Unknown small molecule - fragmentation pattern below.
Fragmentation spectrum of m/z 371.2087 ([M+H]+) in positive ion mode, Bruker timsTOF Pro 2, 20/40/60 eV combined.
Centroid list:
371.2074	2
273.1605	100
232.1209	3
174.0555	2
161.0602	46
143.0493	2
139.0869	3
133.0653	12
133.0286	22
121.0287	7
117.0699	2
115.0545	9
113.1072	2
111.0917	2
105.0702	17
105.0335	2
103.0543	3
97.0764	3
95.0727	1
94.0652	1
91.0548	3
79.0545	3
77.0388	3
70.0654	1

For [M+H]+ the neutral molecule weighs 371.2087 - 1.0073 = 370.2014.
10 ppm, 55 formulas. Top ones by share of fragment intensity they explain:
C13H26N10OS +0.7 ppm, 68%
C20H26N4O3 +2.5 ppm, 99%
C15H27ClN8O +4.8 ppm, 87%
C14H27N8O2P +5.3 ppm, 99%
C13H23FN10O2 +6.7 ppm, 100%
Coverage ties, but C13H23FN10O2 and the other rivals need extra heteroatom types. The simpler C20H26N4O3 is right (+2.5 ppm; RDBE 10).
Can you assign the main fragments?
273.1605 C16H21N2O2+, loss of C4H6N2O
161.0602 C10H9O2+, loss of C10H18N4O
133.0653 C9H9O+, loss of C11H18N4O2
133.0286 C8H5O2+, loss of C12H22N4O
121.0287 C7H5O2+, loss of C13H22N4O
115.0545 C9H7+, loss of C11H20N4O3
105.0702 C8H9+, loss of C12H18N4O3
Substructure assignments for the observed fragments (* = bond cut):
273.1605 *C(C)N1CCN(C(=O)c2ccccc2OCC=C)CC1
161.0602 *C(=O)c1ccccc1OCC=C
133.0653 *c1ccccc1OCC=C
133.0286 *COc1ccccc1C(*)=O
Correct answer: o1nc(CC)nc1C(C)N1CCN(C(=O)c2ccccc2OCC=C)CC1 with formula C20H26N4O3
